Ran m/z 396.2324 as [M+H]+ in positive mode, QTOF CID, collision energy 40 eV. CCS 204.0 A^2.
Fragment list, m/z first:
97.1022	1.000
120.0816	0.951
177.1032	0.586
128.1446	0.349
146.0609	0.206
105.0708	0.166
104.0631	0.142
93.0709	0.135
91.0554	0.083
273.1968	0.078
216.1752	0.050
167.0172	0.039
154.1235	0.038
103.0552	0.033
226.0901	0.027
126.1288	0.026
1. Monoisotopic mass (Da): 395.2243
2. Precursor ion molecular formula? C20H34N3O3S+
3. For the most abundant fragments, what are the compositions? 177.1032 C10H13N2O+, 146.0609 C9H8NO+, 128.1446 C8H18N+, 120.0816 C8H10N+, 97.1022 C7H13+
4. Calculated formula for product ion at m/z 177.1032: C10H13N2O+
5. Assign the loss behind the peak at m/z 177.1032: C10H21NO2S
6. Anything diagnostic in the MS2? 91.0554 = benzyl/tropylium
7. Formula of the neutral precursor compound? C20H33N3O3S
8. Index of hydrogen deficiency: 6
9. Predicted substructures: sulfonamide; urea; benzene ring
10. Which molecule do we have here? 1-methyl-1-(4-methylcyclohexyl)-3-[(4-{[(propan-2-yl)sulfamoyl]methyl}phenyl)methyl]urea
11. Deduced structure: CC1CCC(N(C)C(=O)NCc2ccc(CS(=O)(=O)NC(C)C)cc2)CC1
